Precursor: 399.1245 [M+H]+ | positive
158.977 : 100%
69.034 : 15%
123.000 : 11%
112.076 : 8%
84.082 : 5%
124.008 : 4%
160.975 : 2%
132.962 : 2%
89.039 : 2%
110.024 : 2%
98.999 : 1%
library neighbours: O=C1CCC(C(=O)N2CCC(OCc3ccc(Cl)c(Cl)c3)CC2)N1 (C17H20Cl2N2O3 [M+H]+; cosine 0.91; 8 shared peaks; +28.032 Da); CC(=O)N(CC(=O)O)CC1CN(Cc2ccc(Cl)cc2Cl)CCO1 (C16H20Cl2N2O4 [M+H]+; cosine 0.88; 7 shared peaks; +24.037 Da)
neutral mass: 398.1164
formula: C19H24Cl2N2O3
groups: amide, lactam, benzene ring, piperidine, aryl chloride
smiles: O=C1CC(C)CC(C(=O)N2CCC(OCc3ccc(Cl)c(Cl)c3)CC2)N1
instrument: Bruker timsTOF Pro 2
collision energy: 60 eV
ccs: 182.9
